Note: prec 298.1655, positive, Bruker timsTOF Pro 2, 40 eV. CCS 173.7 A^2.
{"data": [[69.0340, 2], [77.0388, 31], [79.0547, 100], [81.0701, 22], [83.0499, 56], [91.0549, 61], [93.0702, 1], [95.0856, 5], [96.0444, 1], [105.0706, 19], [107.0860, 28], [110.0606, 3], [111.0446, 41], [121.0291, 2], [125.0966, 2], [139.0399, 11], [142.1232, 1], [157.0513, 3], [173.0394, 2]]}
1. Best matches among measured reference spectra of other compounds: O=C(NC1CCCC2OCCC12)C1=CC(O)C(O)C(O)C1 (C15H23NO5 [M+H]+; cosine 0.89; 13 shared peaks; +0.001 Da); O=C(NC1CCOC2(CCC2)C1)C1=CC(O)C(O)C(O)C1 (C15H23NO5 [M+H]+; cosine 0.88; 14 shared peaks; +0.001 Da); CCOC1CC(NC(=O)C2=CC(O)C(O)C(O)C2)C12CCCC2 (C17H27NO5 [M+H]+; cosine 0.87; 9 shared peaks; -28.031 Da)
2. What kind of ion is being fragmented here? [M+H]+
3. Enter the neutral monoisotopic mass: 297.1576
4. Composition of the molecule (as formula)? C15H23NO5
5. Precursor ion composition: C15H24NO5+
6. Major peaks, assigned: 91.0549 C7H7+, 83.0499 C5H7O+, 79.0547 C6H7+
7. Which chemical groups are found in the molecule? amide; alcohol
8. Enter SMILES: O=C(NC1CCOC(C2CC2)C1)C1=CC(O)C(O)C(O)C1
